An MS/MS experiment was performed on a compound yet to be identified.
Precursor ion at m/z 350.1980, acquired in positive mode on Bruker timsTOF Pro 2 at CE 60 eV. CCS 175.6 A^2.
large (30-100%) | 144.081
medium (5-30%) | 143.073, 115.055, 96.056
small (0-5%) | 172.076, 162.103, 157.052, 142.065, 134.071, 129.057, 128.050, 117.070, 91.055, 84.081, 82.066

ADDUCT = [M+H]+
DIAGNOSTIC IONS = 84.081 = tetrahydropyridinium (piperidine type)
FORMULA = C20H23N5O
SMILES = Cc1cccc2[nH]cc(CC(=O)N3CCC(Nc4cccnn4)CC3)c12
NAME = 2-(4-methyl-1H-indol-3-yl)-1-{4-[(pyridazin-3-yl)amino]piperidin-1-yl}ethan-1-one
